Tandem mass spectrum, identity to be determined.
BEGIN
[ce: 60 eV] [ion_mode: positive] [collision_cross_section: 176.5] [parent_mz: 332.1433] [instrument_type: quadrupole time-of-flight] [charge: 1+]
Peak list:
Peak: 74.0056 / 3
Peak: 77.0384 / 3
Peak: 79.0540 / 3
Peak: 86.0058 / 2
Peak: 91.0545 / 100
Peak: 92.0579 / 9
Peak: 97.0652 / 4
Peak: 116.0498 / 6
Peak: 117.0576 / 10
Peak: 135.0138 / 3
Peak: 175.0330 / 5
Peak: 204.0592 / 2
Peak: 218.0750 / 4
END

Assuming [M+H]+, what neutral mass results? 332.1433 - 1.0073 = 331.1360 Da.
53 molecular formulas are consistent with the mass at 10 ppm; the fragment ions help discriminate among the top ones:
C14H22FN3O3S -1.7 ppm, 91%
C17H21N3O2S +1.7 ppm, 96%
C10H18FN9OS +6.4 ppm, 92%
With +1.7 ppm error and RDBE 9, C17H21N3O2S fits the fragments better than the alternatives.
Interpretation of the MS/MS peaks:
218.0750 C11H12N3S+, loss of C6H10O2
175.0330 C9H7N2S+, loss of C8H15NO2
97.0652 C6H9O+, loss of C11H13N3OS
91.0545 C7H7+, loss of C10H15N3O2S; benzyl/tropylium
77.0384 C6H5+, loss of C11H17N3O2S; phenyl
The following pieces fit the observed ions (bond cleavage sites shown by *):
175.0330 *c1nnc(Cc2ccccc2)s1
97.0652 *CC(*)C1CCCO1
91.0545 *Cc1ccccc1
77.0384 *c1ccccc1
Confirmed: c1ccc(Cc2nnc(N3CCOC(C4CCCO4)C3)s2)cc1 (C17H21N3O2S).
